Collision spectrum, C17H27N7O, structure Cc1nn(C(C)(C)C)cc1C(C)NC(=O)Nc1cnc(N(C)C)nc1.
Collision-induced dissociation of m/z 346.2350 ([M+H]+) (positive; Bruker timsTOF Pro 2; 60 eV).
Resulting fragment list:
165.0781 999 C7H9N4O+
163.0622 248 C7H7N4O+
150.0547 503
149.0460 83 C6H5N4O+
139.0987 77 C6H11N4+
124.0748 138
122.0358 410 C5H4N3O+
121.0269 35
112.0511 36
109.0770 583 C6H9N2+
96.0562 84 C4H6N3+
83.0603 37 C4H7N2+
